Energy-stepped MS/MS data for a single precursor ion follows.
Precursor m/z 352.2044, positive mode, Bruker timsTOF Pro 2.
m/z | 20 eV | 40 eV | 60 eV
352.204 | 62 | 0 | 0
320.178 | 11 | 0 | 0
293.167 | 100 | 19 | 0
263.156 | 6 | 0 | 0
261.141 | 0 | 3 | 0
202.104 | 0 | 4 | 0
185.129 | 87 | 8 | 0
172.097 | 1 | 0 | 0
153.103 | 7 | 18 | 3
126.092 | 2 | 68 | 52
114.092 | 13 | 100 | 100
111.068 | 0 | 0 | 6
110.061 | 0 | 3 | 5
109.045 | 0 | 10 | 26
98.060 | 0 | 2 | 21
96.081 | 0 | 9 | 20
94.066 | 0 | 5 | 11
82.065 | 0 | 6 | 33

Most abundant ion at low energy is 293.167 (C16H22FN2O2+); at high energy it is 114.092 (C6H12NO+).
Adduct	[M+H]+
Fragments	320.178 C17H23FN3O2+; 293.167 C16H22FN2O2+; 185.129 C9H17N2O2+; 126.092 C7H12NO+; 114.092 C6H12NO+; 109.045 C7H6F+; 98.060 C5H8NO+; 96.081 C6H10N+
Formula	C18H26FN3O3
Smiles	CNC(=O)C1(COC)CCCN1CC(=O)N(C)Cc1ccccc1F
